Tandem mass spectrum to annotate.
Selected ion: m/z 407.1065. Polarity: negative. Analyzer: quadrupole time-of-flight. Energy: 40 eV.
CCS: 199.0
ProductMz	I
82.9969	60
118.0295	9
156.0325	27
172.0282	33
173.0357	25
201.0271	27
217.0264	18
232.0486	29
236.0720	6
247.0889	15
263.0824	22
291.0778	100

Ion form [M-H]-; neutral M computed as 407.1065 + 1.0073 = 408.1138.
206 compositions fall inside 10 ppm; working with C22H20N2O4S (-1.5 ppm; RDBE 14).
Which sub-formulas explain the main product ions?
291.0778 C17H11N2O3-, loss of C5H8OS
263.0824 C16H11N2O2-, loss of C6H8O2S
247.0889 C16H11N2O-, loss of C6H8O3S
236.0720 C15H10NO2-, loss of C7H9NO2S
232.0486 C11H8N2O4-, loss of C11H11S
118.0295 C7H4NO-, loss of C15H15NO3S
82.9969 C4H3S-, loss of C18H16N2O4
Substructure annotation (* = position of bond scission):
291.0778 *C(=O)Nc1cccc(C(=O)NC(Cc2ccccc2)C(*)=O)c1
232.0486 *C(=O)Nc1cccc(C(=O)NC(*)C(=O)OC)c1
82.9969 *c1cccs1
All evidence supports C22H20N2O4S with the connectivity COC(=O)C(Cc1ccccc1)NC(=O)c1cccc(NC(=O)c2cccs2)c1.
